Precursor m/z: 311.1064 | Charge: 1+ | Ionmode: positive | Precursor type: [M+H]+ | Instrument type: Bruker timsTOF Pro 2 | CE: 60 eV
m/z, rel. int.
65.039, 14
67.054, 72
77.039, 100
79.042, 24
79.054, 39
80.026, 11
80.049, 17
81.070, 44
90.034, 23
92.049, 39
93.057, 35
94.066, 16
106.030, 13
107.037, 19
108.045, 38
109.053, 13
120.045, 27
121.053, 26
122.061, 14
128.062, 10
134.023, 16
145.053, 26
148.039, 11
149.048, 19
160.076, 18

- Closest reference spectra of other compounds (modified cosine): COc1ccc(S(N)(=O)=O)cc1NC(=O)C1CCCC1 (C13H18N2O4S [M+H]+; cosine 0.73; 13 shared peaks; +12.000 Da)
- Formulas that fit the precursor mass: C14H18N2O4S (+1.3 ppm), C12H20F2N2OS2 (+2.0 ppm), C15H14N6S (-3.0 ppm), C8H19N6O3PS (+4.6 ppm); 56 CHNOPSFCl formulas within 10 ppm
- Which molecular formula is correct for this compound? C14H18N2O4S
- What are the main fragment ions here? 92.049 C6H6N+; 81.070 C6H9+; 79.054 C6H7+; 77.039 C6H5+; 67.054 C5H7+
- double_bond_equivalents: 7
- Functional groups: amide; methoxy; sulfonamide; benzene ring
- Which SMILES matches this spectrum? COc1ccc(S(N)(=O)=O)cc1NC(=O)CC1C=CCC1
- Assigned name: 2-(cyclopent-2-en-1-yl)-N-(2-methoxy-5-sulfamoylphenyl)acetamide
